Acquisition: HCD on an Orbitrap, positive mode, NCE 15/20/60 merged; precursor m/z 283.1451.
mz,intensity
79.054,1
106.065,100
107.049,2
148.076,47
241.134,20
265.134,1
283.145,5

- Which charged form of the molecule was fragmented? [M+H]+
- What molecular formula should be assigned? C17H18N2O2
- What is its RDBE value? 10
- Which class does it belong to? Benzene and substituted derivatives / Diphenylmethanes
- Structure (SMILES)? CC(=O)Nc1ccc(Cc2ccc(NC(C)=O)cc2)cc1
- Compound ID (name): 4',4''-Methylenebis(acetanilide)
